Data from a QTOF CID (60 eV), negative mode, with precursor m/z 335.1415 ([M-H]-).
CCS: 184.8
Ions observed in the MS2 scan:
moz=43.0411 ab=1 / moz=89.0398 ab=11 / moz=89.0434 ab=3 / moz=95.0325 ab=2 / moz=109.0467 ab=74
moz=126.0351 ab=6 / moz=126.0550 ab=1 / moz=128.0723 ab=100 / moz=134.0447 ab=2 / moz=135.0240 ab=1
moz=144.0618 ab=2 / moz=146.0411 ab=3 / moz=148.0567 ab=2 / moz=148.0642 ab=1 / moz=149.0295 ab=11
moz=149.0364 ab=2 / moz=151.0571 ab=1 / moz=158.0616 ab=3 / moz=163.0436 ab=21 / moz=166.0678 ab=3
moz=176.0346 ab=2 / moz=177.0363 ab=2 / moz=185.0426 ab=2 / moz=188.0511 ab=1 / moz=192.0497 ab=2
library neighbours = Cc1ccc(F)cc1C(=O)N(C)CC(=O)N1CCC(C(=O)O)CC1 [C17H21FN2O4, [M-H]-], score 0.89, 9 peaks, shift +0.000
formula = C17H21FN2O4
fragments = 163.0436 C9H6FNO-, 149.0295 C8H4FNO-, 128.0723 C6H10NO2-, 109.0467 C7H6F-, 89.0398 C7H5-
smiles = Cc1cc(F)ccc1C(=O)N(C)CC(=O)N1CCC(C(=O)O)CC1
